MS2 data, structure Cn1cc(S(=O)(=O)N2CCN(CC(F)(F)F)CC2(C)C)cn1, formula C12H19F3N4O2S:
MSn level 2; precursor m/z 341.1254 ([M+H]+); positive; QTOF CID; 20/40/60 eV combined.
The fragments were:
m/z 145.0070;100 [C4H5N2O2S+] 341.1259;82 [C12H20F3N4O2S+] 188.0491;38 [C6H10N3O2S+] 154.0841;16 [C6H11F3N+] 97.0400;7 180.0980;6 [C8H13F3N+] 166.0840;4 [C7H11F3N+] 126.0530;4 [C4H7F3N+] 84.0814;3 [C5H10N+] 196.1183;3 81.0453;3 110.0214;3 [C3H3F3N+]
